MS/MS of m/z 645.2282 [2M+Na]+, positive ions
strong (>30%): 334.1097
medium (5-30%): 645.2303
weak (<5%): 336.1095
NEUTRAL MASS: 311.1191
FORMULA: C15H21NO4S
INSTRUMENT: Bruker timsTOF Pro 2
COLLISION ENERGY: 20 eV
CCS: 253.2
